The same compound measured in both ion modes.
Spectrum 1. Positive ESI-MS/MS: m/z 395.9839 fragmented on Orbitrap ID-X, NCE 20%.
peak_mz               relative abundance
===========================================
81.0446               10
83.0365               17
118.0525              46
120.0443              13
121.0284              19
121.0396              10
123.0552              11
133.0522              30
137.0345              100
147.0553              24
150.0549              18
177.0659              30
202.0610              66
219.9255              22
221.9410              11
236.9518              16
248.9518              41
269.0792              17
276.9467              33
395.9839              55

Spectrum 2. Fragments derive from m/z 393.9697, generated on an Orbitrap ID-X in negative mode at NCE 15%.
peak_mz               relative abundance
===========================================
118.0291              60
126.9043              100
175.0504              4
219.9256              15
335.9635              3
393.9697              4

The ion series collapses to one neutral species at 394.9766 from 395.9839 as [M+H]+, 394.9770 from 393.9697 as [M-H]-.
Q: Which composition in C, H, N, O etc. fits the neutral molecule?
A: C14H10IN3O3
Q: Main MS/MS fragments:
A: from the [M+H]+ precursor, 276.9467 C7H6IN2O2+, 248.9518 C6H6IN2O+, 202.0610 C10H8N3O2+, 177.0659 C9H9N2O2+, 137.0345 C6H5N2O2+
Q: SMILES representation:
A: N#Cc1ccccc1OCC(=O)NN=Cc1ccc(I)o1
Q: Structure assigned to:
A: 2-(2-cyanophenoxy)-N'-[(5-iodo-2-furyl)methylene]acetohydrazide
